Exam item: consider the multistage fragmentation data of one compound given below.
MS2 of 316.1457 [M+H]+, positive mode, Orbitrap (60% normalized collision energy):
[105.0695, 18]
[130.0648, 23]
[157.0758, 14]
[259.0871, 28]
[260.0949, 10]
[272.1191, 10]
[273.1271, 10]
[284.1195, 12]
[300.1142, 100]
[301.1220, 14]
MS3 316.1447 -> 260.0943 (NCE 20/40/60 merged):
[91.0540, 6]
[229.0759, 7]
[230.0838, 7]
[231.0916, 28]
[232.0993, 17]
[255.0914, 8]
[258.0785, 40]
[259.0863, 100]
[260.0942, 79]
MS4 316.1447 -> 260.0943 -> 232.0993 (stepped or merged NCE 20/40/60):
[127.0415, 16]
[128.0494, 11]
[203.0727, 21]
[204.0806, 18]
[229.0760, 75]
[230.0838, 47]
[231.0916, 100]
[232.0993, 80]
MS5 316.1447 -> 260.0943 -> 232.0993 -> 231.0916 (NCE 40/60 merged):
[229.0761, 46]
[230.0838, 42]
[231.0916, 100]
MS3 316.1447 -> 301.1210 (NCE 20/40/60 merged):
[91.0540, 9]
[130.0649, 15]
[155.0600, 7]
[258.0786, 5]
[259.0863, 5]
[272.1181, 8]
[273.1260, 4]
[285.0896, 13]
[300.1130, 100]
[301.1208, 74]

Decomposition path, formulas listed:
C20H18N3O+ -(CH3)-> C19H15N3O+
What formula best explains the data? C20H17N3O. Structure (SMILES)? COc1ccccc1-c1ccnc2c(-c3ccccc3)c(C)nn12. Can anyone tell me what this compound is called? 7-(2-methoxyphenyl)-2-methyl-3-phenylpyrazolo[1,5-a]pyrimidine.
